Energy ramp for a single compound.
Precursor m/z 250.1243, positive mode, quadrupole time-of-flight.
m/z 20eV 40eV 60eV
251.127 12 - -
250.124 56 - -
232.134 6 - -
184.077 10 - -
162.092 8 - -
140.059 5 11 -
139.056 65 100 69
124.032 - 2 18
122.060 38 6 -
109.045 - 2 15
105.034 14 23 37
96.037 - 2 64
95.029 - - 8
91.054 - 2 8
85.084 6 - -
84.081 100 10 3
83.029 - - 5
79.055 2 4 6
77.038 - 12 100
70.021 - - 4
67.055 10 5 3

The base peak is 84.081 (C5H10N+) when the collision energy is low and 77.038 (C6H5+) when it is high.
ADDUCT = [M+H-CH3OH]+
FORMULA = C15H20FNO3
SMILES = COCC1CCC1NC(=O)Cc1ccc(OC)c(F)c1
NAME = 2-(3-fluoro-4-methoxyphenyl)-N-[(1R,2S)-2-(methoxymethyl)cyclobutyl]acetamide
